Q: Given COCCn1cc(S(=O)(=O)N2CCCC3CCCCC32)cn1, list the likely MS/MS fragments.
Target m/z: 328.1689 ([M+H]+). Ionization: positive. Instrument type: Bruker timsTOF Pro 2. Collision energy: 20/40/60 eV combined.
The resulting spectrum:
67.054[10]
79.054[13]
81.070[68]
96.081[13]
123.117[33]
130.991[12]
138.128[12]
189.034[86]
191.032[6]
206.060[9]
218.060[16]
328.169[100]
Collision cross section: 172.3
